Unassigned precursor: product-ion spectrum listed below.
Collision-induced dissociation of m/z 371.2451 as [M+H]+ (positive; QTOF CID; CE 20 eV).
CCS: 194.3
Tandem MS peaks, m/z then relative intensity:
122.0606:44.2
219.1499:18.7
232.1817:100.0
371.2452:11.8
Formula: C21H30N4O2
Smiles: Cc1c(C(=O)N(C)CC2CCCCN2C(=O)c2ccn(C)c2C)ccn1C
